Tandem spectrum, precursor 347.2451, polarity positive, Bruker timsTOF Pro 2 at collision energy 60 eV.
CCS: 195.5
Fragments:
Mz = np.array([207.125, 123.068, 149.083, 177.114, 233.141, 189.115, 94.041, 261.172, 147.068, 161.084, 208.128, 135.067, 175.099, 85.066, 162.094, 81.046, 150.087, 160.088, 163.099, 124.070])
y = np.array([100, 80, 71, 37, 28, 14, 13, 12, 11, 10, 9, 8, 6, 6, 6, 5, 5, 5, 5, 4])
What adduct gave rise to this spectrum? [M+H]+. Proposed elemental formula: C19H30N4O2. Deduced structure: N(c1ccnc(N2CCC(OC3CCCC3)CC2)n1)C1CCCOC1.
